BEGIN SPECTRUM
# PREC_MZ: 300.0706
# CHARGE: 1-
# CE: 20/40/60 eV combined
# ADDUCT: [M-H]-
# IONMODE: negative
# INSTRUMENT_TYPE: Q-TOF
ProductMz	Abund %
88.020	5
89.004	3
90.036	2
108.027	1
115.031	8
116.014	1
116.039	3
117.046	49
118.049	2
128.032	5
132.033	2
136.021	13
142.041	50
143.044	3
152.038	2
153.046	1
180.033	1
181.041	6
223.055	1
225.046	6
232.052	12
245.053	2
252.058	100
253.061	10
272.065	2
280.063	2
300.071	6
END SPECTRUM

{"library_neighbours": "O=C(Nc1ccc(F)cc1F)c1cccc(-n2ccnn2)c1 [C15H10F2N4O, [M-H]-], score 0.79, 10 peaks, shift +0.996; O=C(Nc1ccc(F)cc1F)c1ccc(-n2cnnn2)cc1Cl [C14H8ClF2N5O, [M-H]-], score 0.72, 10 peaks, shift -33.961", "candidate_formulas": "C9H21ClN3O2PS (-0.6 ppm), C14H9F2N5O (+1.2 ppm), C16H15NO3S (+2.0 ppm), C11H22Cl2NO2P (+4.5 ppm), C13H14ClF2N3O (-4.9 ppm); 44 CHNOPSFCl formulas within 10 ppm", "formula": "C14H9F2N5O", "smiles": "c1cc(-n2cnnn2)ccc1C(=O)Nc1ccc(F)cc1F", "name": "N-(2,4-difluorophenyl)-4-(1H-1,2,3,4-tetrazol-1-yl)benzamide"}
